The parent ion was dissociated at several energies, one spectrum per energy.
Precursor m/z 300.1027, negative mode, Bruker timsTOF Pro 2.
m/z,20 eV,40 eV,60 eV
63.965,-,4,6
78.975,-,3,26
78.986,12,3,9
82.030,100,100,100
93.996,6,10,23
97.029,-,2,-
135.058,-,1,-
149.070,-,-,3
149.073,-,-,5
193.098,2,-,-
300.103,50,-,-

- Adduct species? [M-H]-
- Major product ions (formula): 93.996 CH4NO2S-; 82.030 C4H4NO-; 78.986 CH3O2S-; 78.975 HNO2S-
- Molecular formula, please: C12H19N3O4S
- Identify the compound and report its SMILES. Cc1cc(C(=O)N2CCCCC2CNS(C)(=O)=O)no1
- Identified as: N-{[1-(5-methyl-1,2-oxazole-3-carbonyl)piperidin-2-yl]methyl}methanesulfonamide
